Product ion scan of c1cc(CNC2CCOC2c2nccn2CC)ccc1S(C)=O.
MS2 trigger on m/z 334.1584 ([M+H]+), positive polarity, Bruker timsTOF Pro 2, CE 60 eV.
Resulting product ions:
81.0450(20) | 82.0527(25) | 89.0388(18) | 90.0466(40) | 94.0417(11) | 97.0400(10) | 107.0494(74) | 108.0684(9) | 109.0765(57) | 110.0189(14) | 121.0765(11) | 123.0916(17) | 125.0716(10) | 135.0923(16) | 137.0715(24) | 137.1077(14) | 138.0139(100) | 162.1035(19) | 165.1026(11)
Ion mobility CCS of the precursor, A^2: 173.6
